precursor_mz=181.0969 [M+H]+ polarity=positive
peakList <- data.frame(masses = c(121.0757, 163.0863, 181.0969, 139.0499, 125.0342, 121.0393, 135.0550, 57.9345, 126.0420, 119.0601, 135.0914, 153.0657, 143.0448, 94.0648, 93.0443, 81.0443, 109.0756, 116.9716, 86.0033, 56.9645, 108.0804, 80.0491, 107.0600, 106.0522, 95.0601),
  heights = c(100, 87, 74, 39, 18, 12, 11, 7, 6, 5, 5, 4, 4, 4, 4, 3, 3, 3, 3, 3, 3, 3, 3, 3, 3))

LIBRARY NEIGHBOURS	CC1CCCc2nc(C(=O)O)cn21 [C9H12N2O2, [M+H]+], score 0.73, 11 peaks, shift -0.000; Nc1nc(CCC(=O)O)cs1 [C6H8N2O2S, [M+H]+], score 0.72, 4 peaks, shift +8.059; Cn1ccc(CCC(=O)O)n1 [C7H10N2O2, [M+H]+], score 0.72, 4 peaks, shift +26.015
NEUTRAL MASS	180.0899
FORMULA	C9H12N2O2
NEUTRAL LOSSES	H2O (water) to 163.0863
SMILES	CC1CCCc2ncc(C(=O)O)n21
INSTRUMENT	Orbitrap ID-X
COLLISION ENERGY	45% (normalized)
